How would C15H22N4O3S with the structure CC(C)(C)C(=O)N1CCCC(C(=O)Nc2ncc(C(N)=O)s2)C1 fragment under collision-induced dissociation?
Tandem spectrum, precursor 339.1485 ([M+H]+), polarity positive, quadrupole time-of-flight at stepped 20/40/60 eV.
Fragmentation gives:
strong (>30%): 196.134 255.092 339.149
medium (5-30%): 84.081 112.076 126.997 144.023 168.139 238.065
weak (<5%): 101.017 156.024 228.081 257.089
CCS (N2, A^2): 178.2
